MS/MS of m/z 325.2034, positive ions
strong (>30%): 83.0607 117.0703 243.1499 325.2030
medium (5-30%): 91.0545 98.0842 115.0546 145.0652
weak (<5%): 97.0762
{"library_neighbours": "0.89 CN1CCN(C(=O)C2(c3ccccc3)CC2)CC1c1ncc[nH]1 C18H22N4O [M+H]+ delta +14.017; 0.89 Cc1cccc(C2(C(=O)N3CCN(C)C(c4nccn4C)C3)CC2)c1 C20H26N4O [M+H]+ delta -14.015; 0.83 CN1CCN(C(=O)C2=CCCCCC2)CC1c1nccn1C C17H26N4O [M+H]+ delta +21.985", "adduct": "[M+H]+", "candidate_formulas": "C19H24N4O (+3.4 ppm), C11H28N6O3S (+5.4 ppm), C15H30ClFN2O2 (-5.7 ppm), C16H30F2O2S (+8.2 ppm); 22 CHNOPSFCl formulas within 10 ppm", "formula": "C19H24N4O", "fragments": "243.1499 C15H19N2O+; 145.0652 C10H9O+; 117.0703 C9H9+; 115.0546 C9H7+; 98.0842 C5H10N2+; 97.0762 C5H9N2+; 91.0545 C7H7+; 83.0607 C4H7N2+", "groups": "amide; tertiary amine; benzene ring; piperazine; imidazole", "smiles": "CN1CCN(C(=O)C2(c3ccccc3)CC2)CC1c1nccn1C", "instrument": "Bruker timsTOF Pro 2", "collision_energy": "20/40/60 eV combined", "ccs": "174.5"}
